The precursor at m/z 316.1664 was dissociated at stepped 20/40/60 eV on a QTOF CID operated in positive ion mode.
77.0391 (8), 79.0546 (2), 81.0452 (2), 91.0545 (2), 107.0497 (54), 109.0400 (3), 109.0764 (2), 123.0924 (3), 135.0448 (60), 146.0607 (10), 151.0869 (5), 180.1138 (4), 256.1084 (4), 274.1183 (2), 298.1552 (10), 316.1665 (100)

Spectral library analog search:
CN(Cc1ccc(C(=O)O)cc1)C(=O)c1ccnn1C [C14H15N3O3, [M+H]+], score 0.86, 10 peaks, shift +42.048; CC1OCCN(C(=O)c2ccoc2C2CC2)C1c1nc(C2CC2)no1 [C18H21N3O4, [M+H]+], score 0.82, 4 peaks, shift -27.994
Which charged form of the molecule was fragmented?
[M+H]+
Monoisotopic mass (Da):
315.1583
Which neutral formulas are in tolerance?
C10H21N9OS (+0.5 ppm), C17H21N3O3 (+2.6 ppm), C12H27F2N3S2 (-7.4 ppm), C14H25N3O3S (-8.1 ppm); 33 CHNOPSFCl formulas within 10 ppm
What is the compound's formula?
C17H21N3O3
What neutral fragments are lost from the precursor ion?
H2O (water) to 298.1552
Marker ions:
77.0391 = phenyl
In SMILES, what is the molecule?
c1cc(CN(C)C(=O)c2cc(C(C)C)nn2C)ccc1C(=O)O
Best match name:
4-({N-methyl-1-[1-methyl-3-(propan-2-yl)-1H-pyrazol-5-yl]formamido}methyl)benzoic acid
